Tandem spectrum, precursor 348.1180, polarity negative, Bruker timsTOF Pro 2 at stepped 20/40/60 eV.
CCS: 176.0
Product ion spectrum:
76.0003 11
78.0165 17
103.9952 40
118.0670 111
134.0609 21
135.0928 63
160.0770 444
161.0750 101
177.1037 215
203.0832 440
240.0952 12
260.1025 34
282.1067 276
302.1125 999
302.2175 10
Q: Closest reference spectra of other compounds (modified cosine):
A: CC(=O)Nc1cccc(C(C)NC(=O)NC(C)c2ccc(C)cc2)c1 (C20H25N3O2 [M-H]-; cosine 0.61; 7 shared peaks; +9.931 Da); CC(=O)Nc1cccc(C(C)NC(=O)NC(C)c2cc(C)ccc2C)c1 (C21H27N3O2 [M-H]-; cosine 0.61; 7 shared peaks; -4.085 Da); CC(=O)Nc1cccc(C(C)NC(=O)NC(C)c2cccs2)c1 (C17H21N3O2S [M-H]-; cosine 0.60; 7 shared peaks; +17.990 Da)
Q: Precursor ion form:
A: [M+HCOO]-
Q: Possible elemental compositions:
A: C8H22FN5O2S2 (-0.3 ppm), C13H16F3N3O2 (+1.1 ppm), C10H17N5O6 (+6.3 ppm), C15H17N3O4 (-7.0 ppm), C13H22ClN3OS (+8.5 ppm); 32 CHNOPSFCl formulas within 10 ppm
Q: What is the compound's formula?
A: C13H16F3N3O2
Q: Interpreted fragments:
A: 302.1125 C13H15F3N3O2-; 203.0832 C11H11N2O2-; 160.0770 C10H10NO-
Q: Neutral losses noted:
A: CH2O2 (formic acid from the adduct) to 302.1125
Q: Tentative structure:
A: CC(=O)Nc1cccc(C(C)NC(=O)NCC(F)(F)F)c1
